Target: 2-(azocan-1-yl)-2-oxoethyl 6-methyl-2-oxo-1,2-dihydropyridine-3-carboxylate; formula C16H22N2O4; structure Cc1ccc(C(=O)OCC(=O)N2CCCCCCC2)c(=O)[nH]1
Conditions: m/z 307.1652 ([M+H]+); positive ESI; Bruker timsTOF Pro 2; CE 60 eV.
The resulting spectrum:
172.134:3[C9H18NO2+] 136.040:100[C7H6NO2+] 112.111:2[C7H14N+] 108.045:44[C6H6NO+] 80.050:32[C5H6N+]
